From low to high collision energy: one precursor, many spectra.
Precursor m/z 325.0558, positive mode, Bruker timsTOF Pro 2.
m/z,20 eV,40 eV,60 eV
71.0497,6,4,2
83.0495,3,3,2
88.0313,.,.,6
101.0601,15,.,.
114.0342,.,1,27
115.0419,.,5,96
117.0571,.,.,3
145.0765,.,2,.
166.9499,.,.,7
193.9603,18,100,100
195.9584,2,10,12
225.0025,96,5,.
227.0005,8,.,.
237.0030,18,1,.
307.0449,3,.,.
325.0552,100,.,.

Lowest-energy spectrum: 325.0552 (C14H18BrN2O2+) on top. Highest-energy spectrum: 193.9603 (C8H5BrN+) on top.
- Adduct: [M+H]+
- Fragment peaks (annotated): 237.0030 C10H10BrN2+, 225.0025 C9H10BrN2+, 193.9603 C8H5BrN+, 115.0419 C8H5N+, 114.0342 C8H4N+, 101.0601 C5H9O2+
- What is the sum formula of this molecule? C14H17BrN2O2
- Molecular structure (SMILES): CN(Cc1cc(C#N)ccc1Br)C1(CO)CCOC1
